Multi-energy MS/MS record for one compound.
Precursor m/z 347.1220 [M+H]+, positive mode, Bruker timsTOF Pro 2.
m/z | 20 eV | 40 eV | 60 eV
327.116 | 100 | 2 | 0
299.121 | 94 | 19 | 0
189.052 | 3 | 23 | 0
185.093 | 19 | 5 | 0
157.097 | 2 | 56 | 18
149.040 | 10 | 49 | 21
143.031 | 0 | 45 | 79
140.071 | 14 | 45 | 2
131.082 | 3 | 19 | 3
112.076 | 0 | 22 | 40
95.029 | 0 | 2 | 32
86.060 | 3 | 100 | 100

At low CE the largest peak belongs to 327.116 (C15H17F2N2O4+); by high CE, 86.060 (C4H8NO+) is largest.
fragments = 327.116 C15H17F2N2O4+, 189.052 C9H8F3O+, 157.097 C7H13N2O2+, 149.040 C9H6FO+, 143.031 C7H5F2O+, 140.071 C7H10NO2+, 131.082 C5H11N2O2+, 112.076 C6H10NO+
formula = C15H17F3N2O4
smiles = C1C(C(N)=O)OCCN1C(=O)C(C)Oc1ccccc1C(F)(F)F
